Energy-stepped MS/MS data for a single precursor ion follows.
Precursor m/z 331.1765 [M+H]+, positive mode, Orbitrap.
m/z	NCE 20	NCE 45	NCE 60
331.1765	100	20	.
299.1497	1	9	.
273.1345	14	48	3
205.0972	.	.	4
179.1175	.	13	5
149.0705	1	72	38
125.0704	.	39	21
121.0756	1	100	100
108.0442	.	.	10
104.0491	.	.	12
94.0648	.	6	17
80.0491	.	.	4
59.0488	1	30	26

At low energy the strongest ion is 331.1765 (C17H23N4O3+), but at high energy 121.0756 (C7H9N2+) outgrows it.
Major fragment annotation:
273.1345 C14H17N4O2+, 179.1175 C10H15N2O+, 149.0705 C8H9N2O+, 125.0704 C6H9N2O+, 121.0756 C7H9N2+, 104.0491 C7H6N+, 94.0648 C6H8N+, 59.0488 C3H7O+
Determine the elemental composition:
C17H22N4O3
SMILES:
C(COC)Oc1cc(CNC(=O)C2CCc3nc[nH]c3C2)ccn1
